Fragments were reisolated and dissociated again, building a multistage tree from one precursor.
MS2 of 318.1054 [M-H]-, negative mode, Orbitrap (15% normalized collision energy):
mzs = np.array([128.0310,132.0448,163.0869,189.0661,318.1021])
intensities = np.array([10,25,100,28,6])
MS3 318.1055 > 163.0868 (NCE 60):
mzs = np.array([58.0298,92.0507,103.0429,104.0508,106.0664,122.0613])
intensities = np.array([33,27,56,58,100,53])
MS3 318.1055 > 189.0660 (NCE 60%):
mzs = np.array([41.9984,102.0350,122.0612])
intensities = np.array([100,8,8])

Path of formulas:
C16H14F2N3O2- -(C7H3F2NO)-> C9H11N2O-
C16H14F2N3O2- -(C6H5F2N)-> C10H9N2O2-
Identify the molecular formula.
C16H15F2N3O2
Top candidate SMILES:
CNC(=O)Cc1ccc(NC(=O)Nc2c(F)cccc2F)cc1
